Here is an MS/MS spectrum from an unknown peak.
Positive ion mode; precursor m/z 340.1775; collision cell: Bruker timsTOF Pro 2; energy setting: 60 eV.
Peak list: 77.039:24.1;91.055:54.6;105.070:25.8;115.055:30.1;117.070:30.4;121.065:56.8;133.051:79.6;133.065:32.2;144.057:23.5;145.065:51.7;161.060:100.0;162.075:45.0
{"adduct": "[M+H]+", "formula": "C18H21N5O2", "smiles": "COc1ccc(OC)c(C2CCCN2c2ncnc3c2cnn3C)c1"}
